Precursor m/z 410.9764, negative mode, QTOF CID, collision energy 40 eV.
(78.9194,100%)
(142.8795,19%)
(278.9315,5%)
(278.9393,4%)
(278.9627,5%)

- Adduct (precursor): [M-H]-
- Calculate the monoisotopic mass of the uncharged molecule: 411.9841
- Neutral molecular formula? C14H13BrN4O4S
- What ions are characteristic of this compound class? 78.9194 = bromide
- Propose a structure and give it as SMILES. S(=O)(=O)(Nc1ccc2[nH]nnc2c1)c1cc(OC)c(OC)cc1Br
- Chemical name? N-(1H-1,2,3-benzotriazol-5-yl)-2-bromo-4,5-dimethoxybenzene-1-sulfonamide
